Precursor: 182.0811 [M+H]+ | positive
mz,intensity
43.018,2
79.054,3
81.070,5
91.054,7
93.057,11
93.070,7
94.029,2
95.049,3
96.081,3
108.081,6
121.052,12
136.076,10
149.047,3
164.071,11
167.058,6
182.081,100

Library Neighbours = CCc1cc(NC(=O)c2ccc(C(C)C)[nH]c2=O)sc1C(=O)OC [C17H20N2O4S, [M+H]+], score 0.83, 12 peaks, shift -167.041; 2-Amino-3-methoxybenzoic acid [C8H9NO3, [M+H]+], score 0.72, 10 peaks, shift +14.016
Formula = C9H11NO3
Precursor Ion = C9H12NO3+
Smiles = CC(C)c1ccc(C(=O)O)c(=O)[nH]1
Instrument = Orbitrap ID-X
Collision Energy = NCE 20/45/60 merged
